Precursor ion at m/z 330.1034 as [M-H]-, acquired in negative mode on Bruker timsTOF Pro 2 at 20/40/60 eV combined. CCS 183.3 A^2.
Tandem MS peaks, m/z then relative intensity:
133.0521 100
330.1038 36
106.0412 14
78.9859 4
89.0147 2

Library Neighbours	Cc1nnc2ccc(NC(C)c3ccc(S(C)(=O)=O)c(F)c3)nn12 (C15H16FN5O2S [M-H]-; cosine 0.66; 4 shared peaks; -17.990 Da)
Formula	C15H17N5O2S
Fragments	133.0521 C6H5N4-, 78.9859 CH3O2S-
Smiles	Cc1cc(CNc2ccc3nnc(C)n3n2)ccc1S(C)(=O)=O
Name	N-[(4-methanesulfonyl-3-methylphenyl)methyl]-3-methyl-[1,2,4]triazolo[4,3-b]pyridazin-6-amine
